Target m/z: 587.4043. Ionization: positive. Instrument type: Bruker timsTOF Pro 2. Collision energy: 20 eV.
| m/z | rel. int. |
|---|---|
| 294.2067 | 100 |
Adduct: [2M+H]+
Formula: C17H27NO3
Fragments: 294.2067 C17H28NO3+
